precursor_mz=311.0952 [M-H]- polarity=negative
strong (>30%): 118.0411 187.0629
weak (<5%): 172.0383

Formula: C16H13FN4O2
Fragments: 187.0629 C9H7N4O-, 118.0411 C6H4N3-
Rdbe: 12
Smiles: O=C(c1ccc2nc[nH]c2n1)N1CCOc2cccc(F)c2C1
Name: 6-fluoro-4-{3H-imidazo[4,5-b]pyridine-5-carbonyl}-2,3,4,5-tetrahydro-1,4-benzoxazepine
Instrument: Bruker timsTOF Pro 2
Collision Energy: 40 eV
Ccs: 171.7
